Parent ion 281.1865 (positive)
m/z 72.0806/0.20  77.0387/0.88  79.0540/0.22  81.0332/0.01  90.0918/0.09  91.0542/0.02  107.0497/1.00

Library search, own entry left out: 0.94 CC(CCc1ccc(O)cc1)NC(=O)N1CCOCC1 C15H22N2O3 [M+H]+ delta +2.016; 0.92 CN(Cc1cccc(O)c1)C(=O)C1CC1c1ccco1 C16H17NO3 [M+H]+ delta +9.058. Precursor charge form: [M+H]+. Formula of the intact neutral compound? C15H24N2O3. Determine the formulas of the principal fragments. 107.0497 C7H7O+; 90.0918 C4H12NO+; 79.0540 C6H7+; 77.0387 C6H5+; 72.0806 C4H10N+. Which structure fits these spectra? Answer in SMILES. CC(C)Oc1cccc(CNC(=O)N(C)C(C)CO)c1. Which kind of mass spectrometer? Bruker timsTOF Pro 2. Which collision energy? 60 eV. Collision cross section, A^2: 175.6.
